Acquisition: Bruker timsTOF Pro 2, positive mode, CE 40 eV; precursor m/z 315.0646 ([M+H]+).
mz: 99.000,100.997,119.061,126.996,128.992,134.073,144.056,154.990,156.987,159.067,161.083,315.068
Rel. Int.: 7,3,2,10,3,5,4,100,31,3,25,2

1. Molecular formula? C15H11ClN4O2
2. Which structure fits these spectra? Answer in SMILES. O=C(Nc1cccc(-c2nnc[nH]2)c1)c1ccc(O)c(Cl)c1
3. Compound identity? 3-chloro-4-hydroxy-N-[3-(4H-1,2,4-triazol-3-yl)phenyl]benzamide
